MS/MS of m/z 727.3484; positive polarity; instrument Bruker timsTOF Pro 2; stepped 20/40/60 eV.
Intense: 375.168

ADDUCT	[2M+Na]+
FORMULA	C21H24N2O3
